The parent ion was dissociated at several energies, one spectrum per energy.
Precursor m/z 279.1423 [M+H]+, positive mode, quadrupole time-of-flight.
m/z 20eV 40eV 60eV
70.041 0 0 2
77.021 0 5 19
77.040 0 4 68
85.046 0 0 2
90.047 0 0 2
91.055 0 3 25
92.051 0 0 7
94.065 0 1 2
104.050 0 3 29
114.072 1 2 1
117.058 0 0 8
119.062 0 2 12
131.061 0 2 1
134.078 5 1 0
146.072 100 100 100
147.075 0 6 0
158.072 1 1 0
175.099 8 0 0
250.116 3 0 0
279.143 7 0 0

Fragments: 146.072 C8H8N3+; 77.040 C6H5+; 77.021 C3H3F2+
Formula: C14H16F2N4
Smiles: CC(NCc1nncn1-c1ccccc1)C1CC1(F)F
